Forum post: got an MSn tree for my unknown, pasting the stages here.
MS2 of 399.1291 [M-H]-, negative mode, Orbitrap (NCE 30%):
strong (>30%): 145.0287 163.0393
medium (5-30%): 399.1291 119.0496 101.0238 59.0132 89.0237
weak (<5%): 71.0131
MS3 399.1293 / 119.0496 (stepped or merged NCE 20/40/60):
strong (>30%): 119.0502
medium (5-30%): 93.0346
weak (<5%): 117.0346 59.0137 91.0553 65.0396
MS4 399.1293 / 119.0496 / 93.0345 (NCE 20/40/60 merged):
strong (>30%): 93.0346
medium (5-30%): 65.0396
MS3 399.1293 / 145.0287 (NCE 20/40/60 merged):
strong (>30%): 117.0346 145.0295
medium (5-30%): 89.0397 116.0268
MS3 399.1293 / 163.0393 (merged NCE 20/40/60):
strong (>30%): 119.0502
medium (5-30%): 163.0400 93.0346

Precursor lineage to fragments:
C18H23O10-, minus C10H16O9 gives C8H7O-, minus C2H2 gives C6H5O-
C18H23O10-, minus C9H18O8 gives C9H5O2-
C18H23O10-, minus C9H16O7 gives C9H7O3-
formula	C18H24O10
class	Glycerolipids
smiles	O=C(C=Cc1ccc(O)cc1)OC(CO)COC1OC(CO)C(O)C(O)C1O
name	Regaloside H
main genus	Lilium
